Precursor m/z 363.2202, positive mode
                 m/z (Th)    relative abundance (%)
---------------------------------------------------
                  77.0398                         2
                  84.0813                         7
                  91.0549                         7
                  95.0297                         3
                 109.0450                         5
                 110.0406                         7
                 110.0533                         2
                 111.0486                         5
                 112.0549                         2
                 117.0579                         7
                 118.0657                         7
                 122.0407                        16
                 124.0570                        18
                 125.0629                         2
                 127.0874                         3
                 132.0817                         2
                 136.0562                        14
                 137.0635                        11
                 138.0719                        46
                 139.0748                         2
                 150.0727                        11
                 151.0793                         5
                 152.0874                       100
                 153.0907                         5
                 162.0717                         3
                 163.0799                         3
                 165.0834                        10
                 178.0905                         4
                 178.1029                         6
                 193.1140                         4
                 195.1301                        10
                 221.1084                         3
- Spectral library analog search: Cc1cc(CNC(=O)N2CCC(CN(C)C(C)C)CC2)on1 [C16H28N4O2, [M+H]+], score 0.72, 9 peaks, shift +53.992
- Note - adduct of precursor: [M+H]+
- Neutral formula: C19H27FN4O2
- Which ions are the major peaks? 152.0874 C9H11FN+, 138.0719 C8H9FN+, 124.0570 C7H7FN+
- Marker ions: 84.0813 = tetrahydropyridinium (piperidine type)
- Best-matching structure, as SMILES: CC(=O)N1CCC(NC(=O)N2CCN(c3ccccc3F)CC2C)CC1
- Which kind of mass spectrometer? Bruker timsTOF Pro 2
- Which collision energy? 60 eV
- Collision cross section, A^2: 177.1
